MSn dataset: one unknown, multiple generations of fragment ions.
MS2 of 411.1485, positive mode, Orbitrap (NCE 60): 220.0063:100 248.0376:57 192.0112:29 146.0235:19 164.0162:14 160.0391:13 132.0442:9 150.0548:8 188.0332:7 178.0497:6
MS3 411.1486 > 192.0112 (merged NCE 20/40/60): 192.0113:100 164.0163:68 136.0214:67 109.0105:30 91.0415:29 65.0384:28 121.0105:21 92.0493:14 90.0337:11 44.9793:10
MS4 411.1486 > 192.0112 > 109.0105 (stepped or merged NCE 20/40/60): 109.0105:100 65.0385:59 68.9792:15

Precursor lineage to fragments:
C21H23N4O3S+ -(C12H17N3O)-> C9H6NO2S+
Question: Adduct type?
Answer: [M+H]+
Question: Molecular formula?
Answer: C21H22N4O3S
Question: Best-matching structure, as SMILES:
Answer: O=C(Nc1cccc(C(=O)N2CCN(c3ccccn3)CC2)c1)C1=CSCCO1
Question: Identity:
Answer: N-{3-[4-(PYRIDIN-2-YL)PIPERAZINE-1-CARBONYL]PHENYL}-5,6-DIHYDRO-1,4-OXATHIINE-2-CARBOXAMIDE
